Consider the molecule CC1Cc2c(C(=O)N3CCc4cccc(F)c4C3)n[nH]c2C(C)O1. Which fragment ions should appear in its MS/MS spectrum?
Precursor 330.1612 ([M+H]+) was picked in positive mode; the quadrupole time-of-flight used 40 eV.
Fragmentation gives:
135.0559(726)
152.0875(103)
179.0820(1000)
